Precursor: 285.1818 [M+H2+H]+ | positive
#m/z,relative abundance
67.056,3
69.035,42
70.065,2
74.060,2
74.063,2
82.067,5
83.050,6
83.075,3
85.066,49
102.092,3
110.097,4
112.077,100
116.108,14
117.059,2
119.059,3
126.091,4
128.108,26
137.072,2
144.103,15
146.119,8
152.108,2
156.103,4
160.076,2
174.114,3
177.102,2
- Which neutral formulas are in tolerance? C15H18N6 (-1.5 ppm), C14H22N2O4 (+3.2 ppm), C15H23FN2S (+8.1 ppm); 18 CHNOPSFCl formulas within 10 ppm
- Best-fit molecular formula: C14H22N2O4
- Product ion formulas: 144.103 C7H14NO2+; 128.108 C7H14NO+; 116.108 C6H14NO+; 112.077 C6H10NO+; 85.066 C5H9O+; 83.050 C5H7O+; 82.067 C5H8N+; 69.035 C4H5O+
- The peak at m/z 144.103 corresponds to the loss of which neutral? C7H11NO2
- Connectivity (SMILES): N1(C(=O)C2CC(C)CC(=O)N2)CCOC2(CCOC2)C1
- Which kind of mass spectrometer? Bruker timsTOF Pro 2
- Collision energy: 40 eV
- CCS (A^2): 160.9
